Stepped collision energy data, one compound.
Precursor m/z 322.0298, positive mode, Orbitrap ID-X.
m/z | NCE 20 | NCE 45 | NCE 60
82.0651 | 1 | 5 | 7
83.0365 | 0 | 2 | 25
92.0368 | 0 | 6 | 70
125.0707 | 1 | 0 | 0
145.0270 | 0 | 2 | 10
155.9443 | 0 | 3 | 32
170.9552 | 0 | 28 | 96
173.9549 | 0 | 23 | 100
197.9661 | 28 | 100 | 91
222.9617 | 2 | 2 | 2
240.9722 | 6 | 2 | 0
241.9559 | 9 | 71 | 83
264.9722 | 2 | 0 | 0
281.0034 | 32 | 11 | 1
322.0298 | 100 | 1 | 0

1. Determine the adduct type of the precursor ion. [M+H]+
2. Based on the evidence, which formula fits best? C12H12BrN5O
3. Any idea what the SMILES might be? CCC(CC#N)NC(=O)c1nnc2ccc(Br)cn12
